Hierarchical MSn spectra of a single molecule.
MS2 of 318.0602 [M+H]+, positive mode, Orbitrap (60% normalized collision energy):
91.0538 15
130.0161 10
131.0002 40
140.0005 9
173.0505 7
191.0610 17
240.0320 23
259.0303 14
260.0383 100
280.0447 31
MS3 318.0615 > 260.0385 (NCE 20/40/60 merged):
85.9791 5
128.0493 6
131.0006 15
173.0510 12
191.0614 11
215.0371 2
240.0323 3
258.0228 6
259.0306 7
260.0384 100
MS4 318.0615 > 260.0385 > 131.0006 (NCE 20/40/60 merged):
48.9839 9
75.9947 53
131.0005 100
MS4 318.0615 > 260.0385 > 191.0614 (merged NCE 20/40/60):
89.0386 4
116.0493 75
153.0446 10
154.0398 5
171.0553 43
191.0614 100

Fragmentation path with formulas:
C13H12ClF3N3O+ -(F2H4O)-> C13H8ClFN3+
Question: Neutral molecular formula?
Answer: C13H11ClF3N3O
Question: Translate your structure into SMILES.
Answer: OC(CNc1ncc(Cl)cn1)(c1ccccc1)C(F)(F)F
Question: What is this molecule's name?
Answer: 3-[(5-Chloropyrimidin-2-yl)amino]-1,1,1-trifluoro-2-phenylpropan-2-ol
